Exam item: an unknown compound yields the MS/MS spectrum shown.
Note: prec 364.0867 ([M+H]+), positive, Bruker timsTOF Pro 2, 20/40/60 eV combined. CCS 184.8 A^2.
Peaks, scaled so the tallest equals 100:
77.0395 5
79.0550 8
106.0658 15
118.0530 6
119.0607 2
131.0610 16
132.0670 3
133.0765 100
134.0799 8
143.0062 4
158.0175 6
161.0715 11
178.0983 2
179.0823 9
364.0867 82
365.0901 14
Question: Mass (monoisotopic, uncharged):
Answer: 363.0786
Question: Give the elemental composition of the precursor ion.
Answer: C17H16ClFN3O3+
Question: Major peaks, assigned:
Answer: 161.0715 C9H9N2O+, 158.0175 C7H6ClFN+, 143.0062 C7H5ClF+, 133.0765 C8H9N2+, 118.0530 C7H6N2+
Question: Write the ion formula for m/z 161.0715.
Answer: C9H9N2O+
Question: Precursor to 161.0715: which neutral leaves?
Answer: C8H7ClFNO2
Question: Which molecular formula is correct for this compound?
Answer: C17H15ClFN3O3
Question: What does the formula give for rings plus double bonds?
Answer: 11
Question: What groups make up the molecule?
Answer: carboxylic acid, amide, benzene ring, pyrimidine, aryl fluoride, aryl chloride
Question: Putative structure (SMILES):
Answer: O=C(NC(C(=O)O)c1ccc(Cl)c(F)c1)C1CCc2ncncc2C1
Question: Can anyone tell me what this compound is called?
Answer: 2-(4-chloro-3-fluorophenyl)-2-[(5,6,7,8-tetrahydroquinazolin-6-yl)formamido]acetic acid
